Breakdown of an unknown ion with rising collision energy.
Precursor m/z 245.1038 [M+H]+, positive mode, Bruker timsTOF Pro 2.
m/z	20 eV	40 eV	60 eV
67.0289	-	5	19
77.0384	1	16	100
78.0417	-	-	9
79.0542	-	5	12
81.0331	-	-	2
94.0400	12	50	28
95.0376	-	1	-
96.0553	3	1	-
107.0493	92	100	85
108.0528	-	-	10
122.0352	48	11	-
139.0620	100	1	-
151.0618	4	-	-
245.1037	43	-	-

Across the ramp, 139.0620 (C5H7N4O+) is the base peak at the low end and 77.0384 (C6H5+) at the high end.
- What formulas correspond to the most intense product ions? 139.0620 C5H7N4O+; 122.0352 C5H4N3O+; 107.0493 C7H7O+; 94.0400 C4H4N3+; 79.0542 C6H7+; 77.0384 C6H5+
- Write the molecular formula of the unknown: C12H12N4O2
- What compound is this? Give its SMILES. Nc1nccnc1C(=O)NCc1ccc(O)cc1
